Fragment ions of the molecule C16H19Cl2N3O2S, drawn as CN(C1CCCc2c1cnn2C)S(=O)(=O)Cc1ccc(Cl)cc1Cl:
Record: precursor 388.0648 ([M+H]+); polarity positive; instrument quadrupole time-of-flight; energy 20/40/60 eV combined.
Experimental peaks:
Ion m/z  INTENSITY  assignment
107.061  0.045
108.069  0.067  C6H8N2+
109.077  0.069  C6H9N2+
122.073  0.084
133.077  0.058  C8H9N2+
135.093  0.157  C8H11N2+
136.089  0.164
137.098  0.127
148.101  0.028
149.108  0.029  C9H13N2+
150.103  0.205  C8H12N3+
158.977  0.123
164.119  0.051
165.127  0.044
324.104  0.025
388.065  1.000  C16H20Cl2N3O2S+
Collision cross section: 183.9
